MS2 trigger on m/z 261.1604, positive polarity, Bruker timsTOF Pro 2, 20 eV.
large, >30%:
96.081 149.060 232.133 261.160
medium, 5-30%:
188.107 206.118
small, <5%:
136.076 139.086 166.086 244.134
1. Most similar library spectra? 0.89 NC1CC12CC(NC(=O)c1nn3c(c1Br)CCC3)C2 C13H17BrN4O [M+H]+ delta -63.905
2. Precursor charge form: [M+H]+
3. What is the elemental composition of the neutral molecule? C15H20N2O2
4. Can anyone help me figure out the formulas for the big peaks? 244.134 C15H18NO2+, 232.133 C14H18NO2+, 206.118 C12H16NO2+, 188.107 C12H14NO+, 166.086 C9H12NO2+, 149.060 C9H9O2+, 136.076 C8H10NO+, 96.081 C6H10N+
5. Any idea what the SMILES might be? NC1CC12CC(NC(=O)c1cc3c(o1)CCCC3)C2
